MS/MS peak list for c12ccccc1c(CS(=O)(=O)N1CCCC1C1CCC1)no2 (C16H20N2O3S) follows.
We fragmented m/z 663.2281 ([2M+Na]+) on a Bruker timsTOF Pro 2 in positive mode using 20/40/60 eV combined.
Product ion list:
- +++ (>30%): 343.1085
Ion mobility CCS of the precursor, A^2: 238.6
